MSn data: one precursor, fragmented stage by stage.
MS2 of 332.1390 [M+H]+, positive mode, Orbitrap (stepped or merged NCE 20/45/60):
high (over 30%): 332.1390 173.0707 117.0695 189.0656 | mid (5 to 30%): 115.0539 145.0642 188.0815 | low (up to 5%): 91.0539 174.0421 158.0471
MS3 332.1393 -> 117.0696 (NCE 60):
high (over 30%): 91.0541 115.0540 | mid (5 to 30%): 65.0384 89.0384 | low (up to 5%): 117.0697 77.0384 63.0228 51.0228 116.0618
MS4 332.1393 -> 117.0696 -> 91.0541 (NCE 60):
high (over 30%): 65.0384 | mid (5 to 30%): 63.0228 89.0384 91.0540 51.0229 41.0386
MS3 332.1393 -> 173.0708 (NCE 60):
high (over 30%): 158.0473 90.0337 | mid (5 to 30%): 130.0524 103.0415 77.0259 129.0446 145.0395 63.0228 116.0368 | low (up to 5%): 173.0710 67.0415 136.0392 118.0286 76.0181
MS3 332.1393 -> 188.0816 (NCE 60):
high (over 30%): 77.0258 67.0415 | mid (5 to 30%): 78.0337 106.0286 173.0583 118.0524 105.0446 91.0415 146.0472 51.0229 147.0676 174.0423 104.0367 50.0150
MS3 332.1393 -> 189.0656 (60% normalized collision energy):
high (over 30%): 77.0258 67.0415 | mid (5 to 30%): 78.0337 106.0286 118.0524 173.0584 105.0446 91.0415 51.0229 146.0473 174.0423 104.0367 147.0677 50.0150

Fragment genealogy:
C20H18N3O2+ -(C11H9N3O2)-> C9H9+ -(C2H2)-> C7H7+
C20H18N3O2+ -(C10H9NO)-> C10H9N2O+
C20H18N3O2+ -(C10H8O)-> C10H10N3O+
{"formula": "C20H17N3O2", "smiles": "o1nc(-c2ccc3oc(CC)nc3c2)nc1C1(c2ccccc2)CC1"}
